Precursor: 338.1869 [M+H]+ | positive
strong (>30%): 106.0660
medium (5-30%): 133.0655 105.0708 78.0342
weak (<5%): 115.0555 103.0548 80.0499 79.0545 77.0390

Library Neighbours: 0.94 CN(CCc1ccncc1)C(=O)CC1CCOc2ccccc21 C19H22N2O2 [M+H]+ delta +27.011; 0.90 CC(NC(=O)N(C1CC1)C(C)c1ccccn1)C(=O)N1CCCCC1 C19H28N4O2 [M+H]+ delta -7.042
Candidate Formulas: C20H23N3O2 (+1.8 ppm), C12H24F5N3O2 (+2.2 ppm), C12H27N5O4S (+3.7 ppm); 29 CHNOPSFCl formulas within 10 ppm
Formula: C20H23N3O2
Precursor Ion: C20H24N3O2+
Fragments: 133.0655 C9H9O+, 106.0660 C7H8N+, 105.0708 C8H9+, 79.0545 C6H7+, 78.0342 C5H4N+, 77.0390 C6H5+
Groups: phenol, urea, benzene ring, pyridine
Smiles: CC(c1ccccn1)N(C(=O)NC1CCc2c(O)cccc21)C1CC1
Instrument: Bruker timsTOF Pro 2
Collision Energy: 60 eV
Ccs: 184.8
